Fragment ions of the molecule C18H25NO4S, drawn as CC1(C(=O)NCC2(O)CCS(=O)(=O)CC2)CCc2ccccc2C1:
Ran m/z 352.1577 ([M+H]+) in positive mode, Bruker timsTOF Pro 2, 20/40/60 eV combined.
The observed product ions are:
strong (>30%): 145.102 [C11H13+]
medium (5-30%): 91.055 [C7H7+] 117.070 [C9H9+] 130.078 [C10H10+] 162.058 [C6H12NO2S+] 180.070 [C6H14NO3S+] 334.148 [C18H24NO3S+] 352.158 [C18H26NO4S+]
weak (<5%): 105.070 [C8H9+] 115.054 [C9H7+] 116.062 [C9H8+] 143.086 [C11H11+]
Collision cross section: 178.2
